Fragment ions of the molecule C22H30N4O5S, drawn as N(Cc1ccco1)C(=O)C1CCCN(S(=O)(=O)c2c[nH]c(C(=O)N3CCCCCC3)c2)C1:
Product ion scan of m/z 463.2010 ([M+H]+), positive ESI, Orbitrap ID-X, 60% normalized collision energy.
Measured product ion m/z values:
strong (>30%): 81.033 [C5H5O+]
medium (5-30%): 53.039 [C4H5+] 55.054 [C4H7+] 84.081 [C5H10N+] 98.096 [C6H12N+] 100.112 [C6H14N+] 207.113 [C11H15N2O2+] 255.080 [C11H15N2O3S+]
weak (<5%): 83.085 [C6H11+] 126.091 [C7H12NO+] 187.087 [C11H11N2O+]
